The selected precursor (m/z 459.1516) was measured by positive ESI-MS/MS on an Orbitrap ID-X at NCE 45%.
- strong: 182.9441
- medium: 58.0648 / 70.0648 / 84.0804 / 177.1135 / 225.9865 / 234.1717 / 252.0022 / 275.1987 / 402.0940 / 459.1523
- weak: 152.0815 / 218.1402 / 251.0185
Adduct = [M+H]+
Precursor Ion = C21H28BrN6O+
Formula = C21H27BrN6O
Rdbe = 11
Smiles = Cc1cc(N2CCN(C)CC2)nc(N2CCN(C(=O)c3ccc(Br)cc3)CC2)n1
